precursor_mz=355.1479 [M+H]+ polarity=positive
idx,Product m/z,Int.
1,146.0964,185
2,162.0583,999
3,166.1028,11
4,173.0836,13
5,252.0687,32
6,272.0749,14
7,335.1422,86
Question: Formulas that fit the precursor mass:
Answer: C28H18 (-0.6 ppm), C17H23FN2O3S (-2.0 ppm), C12H26N4O4S2 (+3.0 ppm), C10H23FN8OS2 (-4.0 ppm), C17H21ClF2N4 (-4.7 ppm); 37 CHNOPSFCl formulas within 5 ppm
Question: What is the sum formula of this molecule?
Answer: C17H23FN2O3S
Question: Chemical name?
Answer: 2-(3-fluoro-3-phenylpyrrolidine-1-carbonyl)-1-methanesulfonylpiperidine
Question: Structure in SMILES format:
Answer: CS(=O)(=O)N1CCCCC1C(=O)N1CCC(F)(c2ccccc2)C1
Question: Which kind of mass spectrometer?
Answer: Orbitrap ID-X
Question: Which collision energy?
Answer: NCE 20
